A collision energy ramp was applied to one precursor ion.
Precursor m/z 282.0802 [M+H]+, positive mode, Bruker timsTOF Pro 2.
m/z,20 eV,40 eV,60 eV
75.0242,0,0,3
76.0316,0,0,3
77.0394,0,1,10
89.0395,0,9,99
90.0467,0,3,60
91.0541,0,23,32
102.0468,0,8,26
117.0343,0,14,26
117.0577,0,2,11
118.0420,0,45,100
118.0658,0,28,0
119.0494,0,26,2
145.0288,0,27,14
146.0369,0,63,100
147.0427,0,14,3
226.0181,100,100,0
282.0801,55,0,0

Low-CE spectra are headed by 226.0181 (C9H8NO4S+); high-CE spectra are headed by 118.0420 (C8H6O+).
formula: C13H15NO4S
smiles: CC(C)(C)NS(=O)(=O)c1ccc2oc(=O)ccc2c1
